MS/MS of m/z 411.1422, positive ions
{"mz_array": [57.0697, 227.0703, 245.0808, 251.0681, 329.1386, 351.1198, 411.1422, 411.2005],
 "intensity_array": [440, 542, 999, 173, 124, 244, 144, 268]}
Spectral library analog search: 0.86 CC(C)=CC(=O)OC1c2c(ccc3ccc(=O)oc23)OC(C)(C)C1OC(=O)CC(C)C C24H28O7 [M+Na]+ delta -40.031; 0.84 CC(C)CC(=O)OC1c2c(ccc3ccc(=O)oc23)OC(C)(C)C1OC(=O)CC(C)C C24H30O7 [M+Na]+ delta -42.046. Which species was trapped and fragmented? [M+Na]+. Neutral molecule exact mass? 388.1522. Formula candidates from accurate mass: C17H20F4N4O2 (+1.9 ppm), C21H24O7 (+2.0 ppm), C15H20N10OS (-3.2 ppm), C12H29N4O6PS (-4.0 ppm), C18H29Cl2F3O (-4.6 ppm); 59 CHNOPSFCl formulas within 5 ppm. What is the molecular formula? C21H24O7. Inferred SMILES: CCC(C)C(=O)OC1C(OC(C)=O)c2c(ccc3ccc(=O)oc23)OC1(C)C. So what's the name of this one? Visnadine. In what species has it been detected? Ammi visnaga, Ferulopsis hystrix. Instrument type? Orbitrap ID-X. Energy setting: 30% (normalized).
